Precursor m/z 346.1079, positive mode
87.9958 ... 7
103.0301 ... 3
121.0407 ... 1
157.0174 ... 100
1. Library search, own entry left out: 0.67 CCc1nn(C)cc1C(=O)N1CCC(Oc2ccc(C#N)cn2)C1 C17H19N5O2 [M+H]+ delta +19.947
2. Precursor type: [M+H]+
3. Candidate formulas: C18H16FNO5 (-1.8 ppm), C16H16ClN5O2 (+4.0 ppm), C14H12FN7O3 (+6.0 ppm), C18H19NO4S (-8.3 ppm); 78 CHNOPSFCl formulas within 10 ppm
4. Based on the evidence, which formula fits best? C16H16ClN5O2
5. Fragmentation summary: 157.0174 C6H6ClN2O+
6. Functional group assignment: amide; nitrile; pyridine; pyrrolidine; pyrazole; aryl chloride
7. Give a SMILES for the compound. c1(C(=O)N2CCC(Oc3ccc(C#N)cn3)C2)nn(C)c(C)c1Cl
8. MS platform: Bruker timsTOF Pro 2
9. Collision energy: 60 eV
